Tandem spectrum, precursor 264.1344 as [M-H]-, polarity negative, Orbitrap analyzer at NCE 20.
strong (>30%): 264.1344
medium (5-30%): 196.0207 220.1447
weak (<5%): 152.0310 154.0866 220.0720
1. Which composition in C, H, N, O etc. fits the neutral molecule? C13H19N3O3
2. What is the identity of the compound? 1-tert-butyl-2-(1-methyl-1H-pyrazol-4-yl)-5-oxopyrrolidine-3-carboxylic acid
3. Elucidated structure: Cn1cc(C2C(C(=O)O)CC(=O)N2C(C)(C)C)cn1
